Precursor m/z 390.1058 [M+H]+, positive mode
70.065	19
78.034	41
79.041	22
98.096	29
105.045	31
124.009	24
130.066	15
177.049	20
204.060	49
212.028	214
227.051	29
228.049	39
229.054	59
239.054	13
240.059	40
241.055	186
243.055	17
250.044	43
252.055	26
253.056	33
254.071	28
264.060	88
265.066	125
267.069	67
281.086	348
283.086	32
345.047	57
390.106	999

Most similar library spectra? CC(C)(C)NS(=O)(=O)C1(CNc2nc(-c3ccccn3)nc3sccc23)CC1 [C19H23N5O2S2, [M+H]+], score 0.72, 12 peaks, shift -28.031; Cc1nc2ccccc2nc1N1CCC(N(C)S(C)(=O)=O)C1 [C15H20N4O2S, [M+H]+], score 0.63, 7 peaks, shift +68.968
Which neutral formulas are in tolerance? C16H18ClF6NO (+1.1 ppm), C17H19N5O2S2 (+1.3 ppm), C9H22Cl2N9O2P (-6.7 ppm); 157 CHNOPSFCl formulas within 10 ppm
Give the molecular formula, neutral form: C17H19N5O2S2
Deduced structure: c1cccnc1-c1nc(NCC2(S(=O)(=O)N(C)C)CC2)c2ccsc2n1
MS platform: Bruker timsTOF Pro 2
Which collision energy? 20/40/60 eV combined
CCS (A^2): 184.6
